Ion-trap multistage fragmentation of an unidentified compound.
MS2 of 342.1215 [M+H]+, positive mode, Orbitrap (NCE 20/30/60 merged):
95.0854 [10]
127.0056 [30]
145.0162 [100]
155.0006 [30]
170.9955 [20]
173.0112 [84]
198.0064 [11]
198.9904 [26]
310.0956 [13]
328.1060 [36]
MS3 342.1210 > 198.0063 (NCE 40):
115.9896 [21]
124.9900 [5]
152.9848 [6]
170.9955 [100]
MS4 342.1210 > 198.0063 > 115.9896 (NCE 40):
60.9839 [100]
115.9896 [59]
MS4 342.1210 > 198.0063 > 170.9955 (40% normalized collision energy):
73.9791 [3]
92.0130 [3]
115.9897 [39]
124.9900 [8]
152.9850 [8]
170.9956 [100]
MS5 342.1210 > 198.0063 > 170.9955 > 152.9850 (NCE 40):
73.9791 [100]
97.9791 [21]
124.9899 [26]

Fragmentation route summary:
C15H21ClN3O4+ -(C8H16O2)-> C7H5ClN3O2+ -(CHN)-> C6H4ClN2O2+ -(H2O)-> C6H2ClN2O+
{"formula": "C15H20ClN3O4", "smiles": "c1(Cl)cc(NC(=O)NCC2CCCC(C)O2)cnc1C(=O)OC"}
